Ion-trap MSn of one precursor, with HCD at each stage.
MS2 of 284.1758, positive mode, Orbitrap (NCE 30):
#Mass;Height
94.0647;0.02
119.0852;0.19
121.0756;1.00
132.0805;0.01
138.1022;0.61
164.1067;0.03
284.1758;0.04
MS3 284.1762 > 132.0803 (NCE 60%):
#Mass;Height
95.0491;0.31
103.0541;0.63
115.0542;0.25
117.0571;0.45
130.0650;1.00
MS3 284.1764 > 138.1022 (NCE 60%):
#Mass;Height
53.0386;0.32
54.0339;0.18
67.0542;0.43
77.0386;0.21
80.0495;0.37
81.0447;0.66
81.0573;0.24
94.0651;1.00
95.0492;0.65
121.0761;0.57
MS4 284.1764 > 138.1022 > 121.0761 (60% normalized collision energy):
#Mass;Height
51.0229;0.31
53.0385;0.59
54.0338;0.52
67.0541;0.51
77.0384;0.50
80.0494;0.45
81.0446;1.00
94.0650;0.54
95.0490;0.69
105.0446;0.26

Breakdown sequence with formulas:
C17H22N3O+ -(C8H12N2O)-> C9H10N+
C17H22N3O+ -(C10H10O)-> C7H12N3+ -(H3N)-> C7H9N2+
ADDUCT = [M+H]+
FORMULA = C17H21N3O
SMILES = CCc1cccc(CC(=O)NC2CCc3[nH]ncc3C2)c1
